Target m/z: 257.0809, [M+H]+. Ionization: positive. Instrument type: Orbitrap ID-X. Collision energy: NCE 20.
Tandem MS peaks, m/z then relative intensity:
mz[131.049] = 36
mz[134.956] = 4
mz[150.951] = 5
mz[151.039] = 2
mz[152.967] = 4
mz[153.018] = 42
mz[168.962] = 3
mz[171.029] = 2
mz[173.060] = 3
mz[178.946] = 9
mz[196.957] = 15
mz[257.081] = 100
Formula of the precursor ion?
C15H13O4+
Fragment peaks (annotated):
153.018 C7H5O4+, 131.049 C9H7O+
Determine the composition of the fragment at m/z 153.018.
C7H5O4+
The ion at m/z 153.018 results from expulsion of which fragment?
C8H8
What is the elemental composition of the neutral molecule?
C15H12O4
What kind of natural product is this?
Shikimates and Phenylpropanoids / Flavonoids / Chalcones
What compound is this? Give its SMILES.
O=C(C=Cc1ccccc1)c1c(O)cc(O)cc1O
Best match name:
Pinocembrin chalcone
Organisms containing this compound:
Populus szechuanica, Populus laurifolia, Piper lanceifolium and 20 more
